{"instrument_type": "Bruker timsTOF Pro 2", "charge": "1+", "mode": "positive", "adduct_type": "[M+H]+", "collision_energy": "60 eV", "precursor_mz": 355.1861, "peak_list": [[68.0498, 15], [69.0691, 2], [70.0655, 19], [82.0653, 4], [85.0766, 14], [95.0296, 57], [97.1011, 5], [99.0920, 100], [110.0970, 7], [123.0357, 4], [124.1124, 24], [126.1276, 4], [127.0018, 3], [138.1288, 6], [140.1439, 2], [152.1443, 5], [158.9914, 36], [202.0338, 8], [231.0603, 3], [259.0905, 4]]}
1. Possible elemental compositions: C13H22F4N6O (-0.8 ppm), C20H31ClOS (+1.2 ppm), C12H27ClN6O4 (+1.7 ppm), C18H27FN2O2S (+3.1 ppm), C13H25F3N6S (-7.1 ppm); 50 CHNOPSFCl formulas within 10 ppm
2. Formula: C18H27FN2O2S
3. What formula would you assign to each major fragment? 158.9914 C6H4FO2S+, 99.0920 C5H11N2+, 95.0296 C6H4F+
4. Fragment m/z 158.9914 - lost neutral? C12H24N2
5. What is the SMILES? CC1(C)CCC(N2CCCN(S(=O)(=O)c3ccc(F)cc3)CC2)C1
